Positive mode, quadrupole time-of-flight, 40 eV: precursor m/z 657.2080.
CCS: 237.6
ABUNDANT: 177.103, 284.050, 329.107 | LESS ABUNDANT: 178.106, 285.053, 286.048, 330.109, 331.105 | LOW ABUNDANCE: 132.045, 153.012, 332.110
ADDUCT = [2M+H]+
FORMULA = C16H16N4O2S
SMILES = c1(C(=O)N(C)C)cccc(NCc2nc(-c3cccs3)no2)c1
NAME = N,N-dimethyl-3-({[3-(thiophen-2-yl)-1,2,4-oxadiazol-5-yl]methyl}amino)benzamide
